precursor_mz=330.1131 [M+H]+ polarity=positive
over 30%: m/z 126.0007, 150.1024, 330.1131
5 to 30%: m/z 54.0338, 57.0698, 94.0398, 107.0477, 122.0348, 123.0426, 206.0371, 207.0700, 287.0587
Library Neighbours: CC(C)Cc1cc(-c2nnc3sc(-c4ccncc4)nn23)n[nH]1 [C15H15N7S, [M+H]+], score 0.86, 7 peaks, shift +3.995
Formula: C14H15N7OS
Fragments: 287.0587 C11H9N7OS+, 57.0698 C4H9+, 54.0338 C3H4N+
Groups: pyrazole
Smiles: Cc1cc(-c2nn3c(-c4cc(CC(C)C)[nH]n4)nnc3s2)no1
Instrument: Orbitrap ID-X
Collision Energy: NCE 45%
